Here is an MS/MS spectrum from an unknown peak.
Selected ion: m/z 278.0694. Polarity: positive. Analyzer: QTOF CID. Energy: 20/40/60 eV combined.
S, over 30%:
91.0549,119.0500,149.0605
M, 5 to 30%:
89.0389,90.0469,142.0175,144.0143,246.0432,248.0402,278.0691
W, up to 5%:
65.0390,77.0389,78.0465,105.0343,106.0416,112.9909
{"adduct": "[M+H]+", "formula": "C13H12ClN3O2", "smiles": "n1cc(Cl)cnc1NCc1cccc(C(=O)OC)c1", "name": "methyl 3-{[(5-chloropyrimidin-2-yl)amino]methyl}benzoate"}
